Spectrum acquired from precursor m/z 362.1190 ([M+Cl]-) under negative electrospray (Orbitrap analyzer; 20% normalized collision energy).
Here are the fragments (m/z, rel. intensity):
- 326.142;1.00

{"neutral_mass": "327.1495", "formula": "C17H18FN5O", "groups": "amide; benzene ring; indole; piperidine; aryl fluoride", "smiles": "O=C(c1cc2cc(F)ccc2[nH]1)N1CCCC(Cn2ccnn2)C1"}
